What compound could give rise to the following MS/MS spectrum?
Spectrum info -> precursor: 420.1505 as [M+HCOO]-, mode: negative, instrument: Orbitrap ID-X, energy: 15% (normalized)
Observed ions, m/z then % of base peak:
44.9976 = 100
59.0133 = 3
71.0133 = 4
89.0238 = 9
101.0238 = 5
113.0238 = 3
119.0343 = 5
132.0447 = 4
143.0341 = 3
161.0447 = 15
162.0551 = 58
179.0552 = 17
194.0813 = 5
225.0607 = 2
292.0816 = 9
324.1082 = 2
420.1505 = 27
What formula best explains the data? C16H25NO9. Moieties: alcohol; methoxy; nitrile; glycoside. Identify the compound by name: Simmondsin. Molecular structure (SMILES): OC1C(OC2CC(OC)C(OC)C(O)C2=CC#N)OC(CO)C(O)C1O.
